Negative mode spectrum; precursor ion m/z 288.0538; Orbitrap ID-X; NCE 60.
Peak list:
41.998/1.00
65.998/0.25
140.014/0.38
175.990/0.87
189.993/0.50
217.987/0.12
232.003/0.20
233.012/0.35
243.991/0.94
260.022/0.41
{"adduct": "[M-H]-", "neutral_mass": "289.0618", "precursor_ion": "C14H11ClN3O2-", "fragments": "260.022 C12H7ClN3O2-; 243.991 C11H3ClN3O2-; 233.012 C11H6ClN2O2-; 232.003 C11H5ClN2O2-; 217.987 C10H3ClN2O2-; 189.993 C9H3ClN2O-; 41.998 CNO-", "neutral_losses": "C2H4 (ethylene) to 260.022", "diagnostic_ions": "41.998 = cyanate", "formula": "C14H12ClN3O2", "rdbe": "10", "class": "Benzofurans", "groups": "secondary amine, benzene ring, pyrrolidine, furan, pyrimidine, aryl chloride", "name": "8-chloro-2-[(2S)-pyrrolidin-2-yl]-[1]benzofuro[3,2-d]pyrimidin-4-ol", "smiles": "O=c1nc(C2CCCN2)[nH]c2c1oc1ccc(Cl)cc12"}
